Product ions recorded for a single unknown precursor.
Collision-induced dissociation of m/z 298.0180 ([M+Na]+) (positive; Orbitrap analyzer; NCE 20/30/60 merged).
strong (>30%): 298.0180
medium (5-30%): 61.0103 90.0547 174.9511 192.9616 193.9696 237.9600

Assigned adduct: [M+Na]+. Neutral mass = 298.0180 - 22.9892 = 275.0288 Da.
Formula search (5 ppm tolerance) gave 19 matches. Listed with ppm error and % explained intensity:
C10H13NO4S2 +0.7 ppm, 100%
C11H12ClFNO2P +3.5 ppm, 88%
C7H11F2NO6S +4.6 ppm, 87%
The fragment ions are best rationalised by C10H13NO4S2 (delta +0.7 ppm, RDBE 5).
Working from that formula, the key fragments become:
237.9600 C7H5NNaO3S2+, loss of C3H8O
193.9696 C6H5NNaOS2+, loss of C4H8O3
The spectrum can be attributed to 1-(thiophene-2-sulfonyl)piperidine-2-carboxylic acid, C10H13NO4S2, O=C(O)C1CCCCN1S(=O)(=O)c1cccs1.
